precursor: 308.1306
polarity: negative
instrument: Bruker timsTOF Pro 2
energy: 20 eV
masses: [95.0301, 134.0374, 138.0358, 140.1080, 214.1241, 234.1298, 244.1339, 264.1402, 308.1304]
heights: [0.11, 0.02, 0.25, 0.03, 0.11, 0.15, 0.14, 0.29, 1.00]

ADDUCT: [M-H]-
FORMULA: C16H20FNO4
FRAGMENTS: 264.1402 C15H19FNO2-; 244.1339 C15H18NO2-; 234.1298 C14H17FNO-; 138.0358 C7H5FNO-; 95.0301 C6H4F-
NEUTRAL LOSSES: CO2 (carbon dioxide) to 264.1402
NAME: 3-fluoro-4-[3-(hydroxymethyl)-3-propylpyrrolidine-1-carbonyl]benzoic acid
SMILES: CCCC1(CO)CCN(C(=O)c2ccc(C(=O)O)cc2F)C1
